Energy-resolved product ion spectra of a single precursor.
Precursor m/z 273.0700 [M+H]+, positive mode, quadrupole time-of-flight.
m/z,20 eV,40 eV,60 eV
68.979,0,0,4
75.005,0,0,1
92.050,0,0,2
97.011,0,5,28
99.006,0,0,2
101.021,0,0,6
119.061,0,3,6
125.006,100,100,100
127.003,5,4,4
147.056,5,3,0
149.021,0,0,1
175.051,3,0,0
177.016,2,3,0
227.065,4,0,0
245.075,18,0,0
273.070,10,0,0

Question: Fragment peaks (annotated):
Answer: 245.075 C13H13N2OS+; 125.006 C6H5OS+; 97.011 C5H5S+
Question: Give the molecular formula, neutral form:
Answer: C14H12N2O2S
Question: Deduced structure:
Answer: c1cc(C(=O)N2CC(=O)Nc3ccccc32)sc1C
